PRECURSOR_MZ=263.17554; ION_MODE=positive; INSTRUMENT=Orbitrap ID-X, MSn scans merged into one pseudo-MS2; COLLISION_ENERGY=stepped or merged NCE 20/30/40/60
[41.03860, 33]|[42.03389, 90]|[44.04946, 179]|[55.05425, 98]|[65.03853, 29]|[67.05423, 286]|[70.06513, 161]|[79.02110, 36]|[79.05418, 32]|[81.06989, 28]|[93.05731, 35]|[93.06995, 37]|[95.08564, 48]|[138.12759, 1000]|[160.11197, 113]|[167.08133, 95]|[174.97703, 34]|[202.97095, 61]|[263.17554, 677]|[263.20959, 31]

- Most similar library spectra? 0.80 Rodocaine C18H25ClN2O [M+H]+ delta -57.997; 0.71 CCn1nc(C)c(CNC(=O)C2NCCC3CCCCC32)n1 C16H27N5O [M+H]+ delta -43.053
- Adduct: [M+H-H2O]+
- Formulas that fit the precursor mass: C15H24N2O3 (+0.5 ppm), C10H25ClN6O (+3.5 ppm), C12H25FN2O4 (-3.6 ppm); 6 CHNOPSFCl formulas within 5 ppm
- Which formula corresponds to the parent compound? C15H24N2O3
- Peak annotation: 138.12759 C9H16N+; 67.05423 C5H7+; 44.04946 C2H6N+
- How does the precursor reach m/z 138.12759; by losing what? C6H7NO2
- Identify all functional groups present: alcohol; tertiary amine; piperidine
- Give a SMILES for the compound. CC(C)(O)C1CCN(Cc2noc3c2COCC3)CC1
